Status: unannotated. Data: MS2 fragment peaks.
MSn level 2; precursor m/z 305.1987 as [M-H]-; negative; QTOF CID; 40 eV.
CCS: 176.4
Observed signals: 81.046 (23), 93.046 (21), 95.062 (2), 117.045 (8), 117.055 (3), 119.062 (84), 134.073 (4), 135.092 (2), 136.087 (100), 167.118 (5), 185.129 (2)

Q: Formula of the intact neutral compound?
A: C16H26N4O2
Q: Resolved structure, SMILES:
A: COCC1CCC(NC(=O)NC2CCc3[nH]cnc3C2)CC1
